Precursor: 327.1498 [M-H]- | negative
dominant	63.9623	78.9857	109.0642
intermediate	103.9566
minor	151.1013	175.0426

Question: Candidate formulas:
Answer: C14H24N4O3S (+0.5 ppm), C13H26ClFN2O4 (+1.7 ppm), C13H28O7S (+4.6 ppm); 41 CHNOPSFCl formulas within 10 ppm
Question: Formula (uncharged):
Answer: C14H24N4O3S
Question: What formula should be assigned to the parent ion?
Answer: C14H23N4O3S-
Question: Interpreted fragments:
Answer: 103.9566 C2O3S-; 78.9857 CH3O2S-; 63.9623 O2S-
Question: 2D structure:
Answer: C(CC(C)C)S(=O)(=O)CC(=O)N1CCn2c(CC)nnc2C1
Question: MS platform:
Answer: Bruker timsTOF Pro 2
Question: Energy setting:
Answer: 60 eV
Question: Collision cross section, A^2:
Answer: 180.6
